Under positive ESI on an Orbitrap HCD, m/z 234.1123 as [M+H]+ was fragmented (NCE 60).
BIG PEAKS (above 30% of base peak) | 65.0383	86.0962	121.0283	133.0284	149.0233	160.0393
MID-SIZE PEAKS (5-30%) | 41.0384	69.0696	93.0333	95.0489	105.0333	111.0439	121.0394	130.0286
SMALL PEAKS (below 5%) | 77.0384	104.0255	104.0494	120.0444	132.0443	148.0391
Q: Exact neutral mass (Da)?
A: 233.1052
Q: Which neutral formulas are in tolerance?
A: C11H17F2NS (+0.2 ppm), C13H15NO3 (-0.7 ppm), C6H15N7OS (-3.7 ppm), C7H16N5O2P (+3.7 ppm), C8H15F4NO2 (+4.9 ppm); 6 CHNOPSFCl formulas within 5 ppm
Q: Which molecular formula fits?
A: C13H15NO3
Q: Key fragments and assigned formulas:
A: 160.0393 C9H6NO2+; 149.0233 C8H5O3+; 133.0284 C8H5O2+; 121.0283 C7H5O2+; 65.0383 C5H5+
Q: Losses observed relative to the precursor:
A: C5H11N (piperidine) to 149.0233
Q: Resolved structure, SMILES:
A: O=C(O)c1ccccc1C(=O)N1CCCCC1
